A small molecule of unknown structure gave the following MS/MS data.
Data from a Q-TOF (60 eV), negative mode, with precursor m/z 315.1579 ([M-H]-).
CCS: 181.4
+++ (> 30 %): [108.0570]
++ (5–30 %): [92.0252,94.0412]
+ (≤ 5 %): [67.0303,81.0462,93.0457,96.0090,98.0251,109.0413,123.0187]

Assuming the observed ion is [M-H]-, M is 315.1579 + 1.0073 = 316.1652 Da.
Formula: C15H20N6O2, +1.3 ppm, RDBE 9 (one of 31 candidates at 10 ppm).
Peak-by-peak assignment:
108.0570 C5H6N3-, loss of C10H13N3O2
94.0412 C4H4N3-, loss of C11H15N3O2
92.0252 C4H2N3-, loss of C11H17N3O2
Proposed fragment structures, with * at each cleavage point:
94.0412 *N(*)c1ncccn1
92.0252 *N(*)c1ncccn1
Top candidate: N-(3-ethyl-5-methyl-1,2-oxazol-4-yl)-4-(pyrimidin-2-yl)piperazine-1-carboxamide, C15H20N6O2, SMILES CCc1noc(C)c1NC(=O)N1CCN(c2ncccn2)CC1
